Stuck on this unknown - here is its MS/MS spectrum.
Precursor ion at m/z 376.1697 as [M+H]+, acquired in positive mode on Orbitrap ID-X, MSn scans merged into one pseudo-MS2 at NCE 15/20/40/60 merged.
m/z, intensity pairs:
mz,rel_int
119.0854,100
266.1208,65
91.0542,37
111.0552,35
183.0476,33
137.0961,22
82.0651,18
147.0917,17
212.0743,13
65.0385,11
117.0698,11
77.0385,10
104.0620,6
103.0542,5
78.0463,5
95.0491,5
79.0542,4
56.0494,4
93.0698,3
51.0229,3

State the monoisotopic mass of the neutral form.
375.1617
Which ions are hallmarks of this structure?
77.0385 = phenyl
Which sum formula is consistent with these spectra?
C19H25N3O3S
What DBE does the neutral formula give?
9
Deduced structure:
Cc1cnc(OC2CCN(S(=O)(=O)c3c(C)cc(C)cc3C)CC2)nc1
